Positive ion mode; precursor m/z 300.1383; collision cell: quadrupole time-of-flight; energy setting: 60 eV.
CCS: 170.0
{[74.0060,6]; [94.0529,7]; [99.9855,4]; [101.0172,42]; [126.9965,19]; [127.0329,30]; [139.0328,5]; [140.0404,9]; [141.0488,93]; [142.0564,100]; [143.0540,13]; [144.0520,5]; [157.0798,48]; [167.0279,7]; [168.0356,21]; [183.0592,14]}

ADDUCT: [M+H]+
NEUTRAL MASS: 299.1304
CANDIDATE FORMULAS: C21H17NO (0.0 ppm), C13H21N3O3S (+2.2 ppm), C16H17F4N (+4.4 ppm), C10H25N3O3S2 (-9.1 ppm), C8H19F2N7OS (-9.9 ppm); 30 CHNOPSFCl formulas within 10 ppm
FORMULA: C13H21N3O3S
SMILES: COC1COCC1NC(=O)Nc1ncc(C(C)(C)C)s1
